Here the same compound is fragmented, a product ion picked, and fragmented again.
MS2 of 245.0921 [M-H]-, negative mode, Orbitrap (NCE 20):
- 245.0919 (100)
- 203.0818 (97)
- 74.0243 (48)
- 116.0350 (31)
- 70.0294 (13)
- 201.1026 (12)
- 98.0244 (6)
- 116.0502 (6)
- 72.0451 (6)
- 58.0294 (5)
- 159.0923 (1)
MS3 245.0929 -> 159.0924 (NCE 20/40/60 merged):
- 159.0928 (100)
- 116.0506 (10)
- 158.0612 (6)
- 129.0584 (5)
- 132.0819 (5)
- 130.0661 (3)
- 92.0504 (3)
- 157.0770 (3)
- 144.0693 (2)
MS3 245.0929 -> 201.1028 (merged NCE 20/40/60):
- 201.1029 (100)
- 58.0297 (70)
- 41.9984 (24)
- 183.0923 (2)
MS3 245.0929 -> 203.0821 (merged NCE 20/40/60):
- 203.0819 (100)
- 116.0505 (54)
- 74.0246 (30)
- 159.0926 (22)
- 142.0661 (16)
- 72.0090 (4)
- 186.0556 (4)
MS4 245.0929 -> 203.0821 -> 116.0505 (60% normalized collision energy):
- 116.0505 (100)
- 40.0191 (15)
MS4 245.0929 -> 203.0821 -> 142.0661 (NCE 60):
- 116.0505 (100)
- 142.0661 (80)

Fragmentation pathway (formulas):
C13H13N2O3- -(C3H2O3)-> C10H11N2-
C13H13N2O3- -(CO2)-> C12H13N2O-
C13H13N2O3- -(C2H2O)-> C11H11N2O2- -(C3H5NO2)-> C8H6N-
C13H13N2O3- -(C2H2O)-> C11H11N2O2- -(CH3NO2)-> C10H8N-
1. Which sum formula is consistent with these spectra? C13H14N2O3
2. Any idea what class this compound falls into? Amino acids, peptides, and analogues
3. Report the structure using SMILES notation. CC(=O)NC(Cc1c[nH]c2ccccc12)C(=O)O
4. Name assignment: N-Acetyl-DL-tryptophan
